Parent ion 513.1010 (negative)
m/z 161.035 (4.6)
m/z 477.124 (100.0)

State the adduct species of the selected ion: [M+Cl]-. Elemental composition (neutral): C24H22N4O5S. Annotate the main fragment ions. 477.124 C24H21N4O5S-. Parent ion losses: ClH (hydrogen chloride) to 477.124. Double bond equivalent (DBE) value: 16. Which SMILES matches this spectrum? N(c1cc(NC(=O)CCn2c(=O)[nH]c(=O)c3ccccc32)ccc1C)S(=O)(=O)c1ccccc1. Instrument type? Orbitrap ID-X. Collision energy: NCE 20.
